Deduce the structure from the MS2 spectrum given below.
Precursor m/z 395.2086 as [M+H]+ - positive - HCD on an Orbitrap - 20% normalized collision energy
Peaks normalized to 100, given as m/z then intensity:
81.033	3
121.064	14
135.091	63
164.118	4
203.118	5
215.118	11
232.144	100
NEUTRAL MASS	394.2005
PRECURSOR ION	C22H27N4O3+
FRAGMENTS	232.144 C13H18N3O+, 215.118 C13H15N2O+, 203.118 C12H15N2O+, 164.118 C9H14N3+, 135.091 C8H11N2+, 121.064 C8H9O+
DIAGNOSTIC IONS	121.064 = methoxybenzyl
FORMULA	C22H26N4O3
RDBE	12
GROUPS	methoxy; urea; benzene ring; furan; pyrazole
SMILES	Cn1nc(CN(Cc2ccco2)C(=O)NCc2ccc(OC)cc2)c2c1CCC2
